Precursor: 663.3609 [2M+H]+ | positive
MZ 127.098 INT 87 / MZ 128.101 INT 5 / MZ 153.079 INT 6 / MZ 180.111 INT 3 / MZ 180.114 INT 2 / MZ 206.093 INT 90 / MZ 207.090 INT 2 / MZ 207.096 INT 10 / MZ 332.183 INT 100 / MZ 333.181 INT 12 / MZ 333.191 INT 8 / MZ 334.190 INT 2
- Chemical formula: C15H21N7O2
- Assign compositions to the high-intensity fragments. 332.183 C15H22N7O2+, 206.093 C10H12N3O2+, 127.098 C5H11N4+
- Tentative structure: CCn1cnnc1CNC(=O)Nc1ccc(N2CCOCC2)nc1
- Instrument: Bruker timsTOF Pro 2
- Which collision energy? 40 eV
- Collision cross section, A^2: 249.1
